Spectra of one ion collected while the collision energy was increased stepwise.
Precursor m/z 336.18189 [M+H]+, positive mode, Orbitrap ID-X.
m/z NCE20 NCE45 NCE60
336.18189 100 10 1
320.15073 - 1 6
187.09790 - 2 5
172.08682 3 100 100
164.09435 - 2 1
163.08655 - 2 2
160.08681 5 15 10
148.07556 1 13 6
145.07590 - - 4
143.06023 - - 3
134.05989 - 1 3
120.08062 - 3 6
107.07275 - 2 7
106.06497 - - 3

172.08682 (C10H10N3+) becomes the base peak at high energy, while 336.18189 (C19H22N5O+) holds that role at low energy.
Which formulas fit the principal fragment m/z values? 172.08682 C10H10N3+; 160.08681 C9H10N3+; 148.07556 C9H10NO+. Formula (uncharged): C19H21N5O. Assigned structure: CN(C)c1cccc(C(=O)NCc2cc(-c3cccnc3)nn2C)c1.
